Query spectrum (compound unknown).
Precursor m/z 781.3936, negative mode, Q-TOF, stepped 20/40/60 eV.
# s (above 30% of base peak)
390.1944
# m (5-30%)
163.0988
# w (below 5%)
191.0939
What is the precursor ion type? [2M-H]-
Determine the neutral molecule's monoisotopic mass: 391.2008
Elemental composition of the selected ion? C44H49N10O4-
Determine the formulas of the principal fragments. 390.1944 C22H24N5O2-; 163.0988 C8H11N4-
Q: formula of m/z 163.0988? C8H11N4-
Anyone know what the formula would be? C22H25N5O2
DBE: 13
Which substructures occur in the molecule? amide, tertiary amine, benzene ring, piperidine
Inferred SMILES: Cc1cccc(Oc2ccc(NC(=O)CN3CCCC(c4nnc[nH]4)C3)cc2)c1
